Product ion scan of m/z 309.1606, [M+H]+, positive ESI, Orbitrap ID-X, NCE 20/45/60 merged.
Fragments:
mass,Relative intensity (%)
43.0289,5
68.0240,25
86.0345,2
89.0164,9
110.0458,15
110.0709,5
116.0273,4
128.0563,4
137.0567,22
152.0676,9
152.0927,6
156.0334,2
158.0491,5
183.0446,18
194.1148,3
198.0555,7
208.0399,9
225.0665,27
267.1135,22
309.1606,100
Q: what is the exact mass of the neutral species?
308.1532
Precursor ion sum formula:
C12H21N8S+
Q: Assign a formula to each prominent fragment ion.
267.1135 C9H15N8S+; 225.0665 C6H9N8S+; 68.0240 C2H2N3+
Give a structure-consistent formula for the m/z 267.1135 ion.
C9H15N8S+
Which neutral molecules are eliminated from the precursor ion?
C3H6 (propene) to 267.1135
Give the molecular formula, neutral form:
C12H20N8S
Ring/double-bond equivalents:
7
Class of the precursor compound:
Triazines / Aminotriazines
Predicted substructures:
aniline nitrogen, thioether
Canonical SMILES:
c1(SC)ncn(-c2nc(NC(C)C)nc(NC(C)C)n2)n1
State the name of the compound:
6-[3-(METHYLSULFANYL)-1H-1,2,4-TRIAZOL-1-YL]-N2,N4-BIS(PROPAN-2-YL)-1,3,5-TRIAZINE-2,4-DIAMINE
